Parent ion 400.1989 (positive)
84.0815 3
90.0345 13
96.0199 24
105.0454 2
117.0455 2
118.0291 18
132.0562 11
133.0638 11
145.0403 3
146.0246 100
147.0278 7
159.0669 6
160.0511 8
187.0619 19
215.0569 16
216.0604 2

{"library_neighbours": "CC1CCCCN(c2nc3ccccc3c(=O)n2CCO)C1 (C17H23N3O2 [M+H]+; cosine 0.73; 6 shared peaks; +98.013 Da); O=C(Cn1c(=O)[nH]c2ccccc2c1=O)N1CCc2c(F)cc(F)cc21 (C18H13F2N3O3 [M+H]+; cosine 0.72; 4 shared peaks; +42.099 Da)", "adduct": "[M+H]+", "formula": "C20H25N5O4", "fragments": "215.0569 C10H7N4O2+; 187.0619 C9H7N4O+; 146.0246 C8H4NO2+; 118.0291 C7H4NO+; 96.0199 C3H2N3O+", "groups": "carboxylic acid; amide; benzene ring; piperidine", "smiles": "OC(=O)C1CCCCN1C(=O)c1cccc(NC(=O)c2ncn(C(C)(C)C)n2)c1", "name": "1-[3-(1-tert-butyl-1H-1,2,4-triazole-3-amido)benzoyl]piperidine-2-carboxylic acid", "instrument": "Bruker timsTOF Pro 2", "collision_energy": "60 eV", "ccs": "206.0"}
